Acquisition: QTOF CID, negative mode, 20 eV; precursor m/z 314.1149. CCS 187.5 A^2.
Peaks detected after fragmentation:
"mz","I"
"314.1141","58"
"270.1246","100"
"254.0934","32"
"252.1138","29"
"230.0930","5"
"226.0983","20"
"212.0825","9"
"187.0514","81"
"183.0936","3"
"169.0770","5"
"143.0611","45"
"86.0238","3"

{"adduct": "[M-H]-", "formula": "C16H17N3O4", "smiles": "C(=O)(O)CC1CN(C(=O)c2cc(-c3ccccc3)[nH]n2)CCO1"}
